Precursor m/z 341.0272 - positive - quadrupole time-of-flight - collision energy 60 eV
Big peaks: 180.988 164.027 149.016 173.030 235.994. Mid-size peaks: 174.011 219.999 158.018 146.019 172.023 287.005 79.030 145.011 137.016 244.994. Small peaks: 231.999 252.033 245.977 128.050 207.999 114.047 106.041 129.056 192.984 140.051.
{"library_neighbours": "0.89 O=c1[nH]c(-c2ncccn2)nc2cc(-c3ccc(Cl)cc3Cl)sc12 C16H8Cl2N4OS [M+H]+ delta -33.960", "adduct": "[M+H]+", "neutral_mass": "340.0186", "candidate_formulas": "C16H9ClN4OS (+4.0 ppm), C12H5N8O3P (-6.8 ppm), C12H11F3O6S (-8.6 ppm), C10H20Cl2FO3PS (-9.6 ppm); 136 CHNOPSFCl formulas within 10 ppm", "formula": "C16H9ClN4OS", "fragments": "245.977 C12H5ClNOS+; 244.994 C12H6ClN2S+; 79.030 C4H3N2+", "rdbe": "14", "groups": "benzene ring, thiophene, pyrimidine, aryl chloride", "smiles": "O=c1[nH]c(-c2ccncn2)nc2cc(-c3ccccc3Cl)sc12"}
